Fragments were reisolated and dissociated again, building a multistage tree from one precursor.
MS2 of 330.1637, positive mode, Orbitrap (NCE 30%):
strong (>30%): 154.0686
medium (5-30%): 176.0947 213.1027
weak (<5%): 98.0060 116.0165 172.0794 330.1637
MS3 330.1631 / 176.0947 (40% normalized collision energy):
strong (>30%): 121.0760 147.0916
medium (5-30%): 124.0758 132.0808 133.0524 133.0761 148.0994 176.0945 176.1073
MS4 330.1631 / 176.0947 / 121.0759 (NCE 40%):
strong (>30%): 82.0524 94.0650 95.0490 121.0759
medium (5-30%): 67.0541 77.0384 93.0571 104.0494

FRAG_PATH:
C18H24N3OS+, minus C8H12NS gives C10H12N2O+, minus C3H3O gives C7H9N2+
- Fragmented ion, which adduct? [M+H]+
- Molecular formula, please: C18H23N3OS
- What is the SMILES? CC(C)(C)c1nc(CNc2ccc3c(c2)CCCC(=O)N3)cs1
